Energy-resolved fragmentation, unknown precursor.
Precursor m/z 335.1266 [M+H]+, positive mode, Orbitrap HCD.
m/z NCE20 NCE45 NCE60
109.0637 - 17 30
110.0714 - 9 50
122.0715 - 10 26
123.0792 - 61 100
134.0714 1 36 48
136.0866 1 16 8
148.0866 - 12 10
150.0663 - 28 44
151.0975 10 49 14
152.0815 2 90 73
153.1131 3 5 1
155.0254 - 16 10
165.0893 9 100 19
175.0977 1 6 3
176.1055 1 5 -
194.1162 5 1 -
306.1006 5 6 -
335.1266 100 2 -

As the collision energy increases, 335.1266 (C16H20ClN4O2+) gives way to 123.0792 (C6H9N3+) as the dominant ion.
Question: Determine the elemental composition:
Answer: C16H19ClN4O2
Question: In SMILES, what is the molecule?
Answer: Cc1cc(Cl)ccc1OCC(=O)Nc1cn[nH]c1C1CCNC1
